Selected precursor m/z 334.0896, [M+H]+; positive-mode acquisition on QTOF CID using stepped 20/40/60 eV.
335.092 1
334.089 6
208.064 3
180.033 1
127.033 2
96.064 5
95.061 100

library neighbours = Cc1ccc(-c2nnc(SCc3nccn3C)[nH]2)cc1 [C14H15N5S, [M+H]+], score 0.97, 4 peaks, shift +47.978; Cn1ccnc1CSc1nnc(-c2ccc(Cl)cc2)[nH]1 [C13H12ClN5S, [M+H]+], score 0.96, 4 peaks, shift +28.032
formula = C15H16ClN5S
fragments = 95.061 C5H7N2+
groups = thioether, benzene ring, imidazole, aryl chloride
smiles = CCn1c(SCc2nccn2C)nnc1-c1cccc(Cl)c1
name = 3-(3-chlorophenyl)-4-ethyl-5-{[(1-methyl-1H-imidazol-2-yl)methyl]sulfanyl}-4H-1,2,4-triazole
